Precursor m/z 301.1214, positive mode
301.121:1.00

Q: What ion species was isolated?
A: [M+H]+
Q: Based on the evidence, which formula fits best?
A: C16H17ClN4
Q: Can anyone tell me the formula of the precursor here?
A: C16H18ClN4+
Q: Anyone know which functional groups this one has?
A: aniline nitrogen; benzene ring; aryl chloride
Q: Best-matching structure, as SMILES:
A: c1cc(CCCC)ccc1-n1nc2cc(N)c(Cl)cc2n1
Q: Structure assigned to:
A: 2-(4-butylphenyl)-6-chloro-2H-1,2,3-benzotriazol-5-amine
Q: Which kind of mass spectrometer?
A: Orbitrap ID-X
Q: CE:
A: 20% (normalized)
